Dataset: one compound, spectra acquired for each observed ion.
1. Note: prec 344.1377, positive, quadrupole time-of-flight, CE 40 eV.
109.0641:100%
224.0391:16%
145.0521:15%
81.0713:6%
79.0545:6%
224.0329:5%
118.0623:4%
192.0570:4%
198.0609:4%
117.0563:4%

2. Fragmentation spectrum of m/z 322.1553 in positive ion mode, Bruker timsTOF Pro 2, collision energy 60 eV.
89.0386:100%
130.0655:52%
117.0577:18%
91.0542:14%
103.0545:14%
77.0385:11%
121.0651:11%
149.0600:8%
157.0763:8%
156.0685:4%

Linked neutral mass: 321.1485 from 344.1377 as [M+Na]+; 321.1480 from 322.1553 as [M+H]+
Suggest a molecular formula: C19H19N3O2. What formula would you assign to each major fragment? from the [M+Na]+ precursor, 117.0563 C8H7N+, 109.0641 C7H9O+, 79.0545 C6H7+. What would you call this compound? 3-(methoxymethyl)-N-{[2-(1H-pyrazol-1-yl)phenyl]methyl}benzamide. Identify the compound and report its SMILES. c1(C(=O)NCc2ccccc2-n2cccn2)cccc(COC)c1.
